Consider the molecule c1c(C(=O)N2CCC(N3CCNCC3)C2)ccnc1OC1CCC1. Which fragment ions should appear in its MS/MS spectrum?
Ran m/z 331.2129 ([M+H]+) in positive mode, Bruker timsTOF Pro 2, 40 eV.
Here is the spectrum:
Peak m/z  I %  Annotation
87.092  12  C4H11N2+
94.029  11  C5H4NO+
111.092  5  C6H11N2+
120.081  5  C8H10N+
122.024  100  C6H4NO2+
139.123  4  C8H15N2+
148.076  11  C9H10NO+
165.066  12  C8H9N2O2+
176.071  80  C10H10NO2+
191.082  89  C10H11N2O2+
217.097  6  C12H13N2O2+
219.113  13  C12H15N2O2+
245.129  55  C14H17N2O2+
249.135  29  C12H17N4O2+
277.166  18  C14H21N4O2+
303.182  10  C16H23N4O2+
CCS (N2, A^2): 187.4
